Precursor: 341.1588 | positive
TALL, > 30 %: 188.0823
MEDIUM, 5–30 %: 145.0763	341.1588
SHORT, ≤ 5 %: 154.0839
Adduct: [M+H]+
Formula: C16H19F3N4O
Precursor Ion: C16H20F3N4O+
Fragments: 188.0823 C10H10N3O+, 145.0763 C9H9N2+
Name: N-[1-(1H-1,3-benzodiazol-2-yl)ethyl]-3-(trifluoromethyl)piperidine-1-carboxamide
Smiles: CC(NC(=O)N1CCCC(C(F)(F)F)C1)c1nc2ccccc2[nH]1
Instrument: Bruker timsTOF Pro 2
Collision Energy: 20 eV
Ccs: 176.0
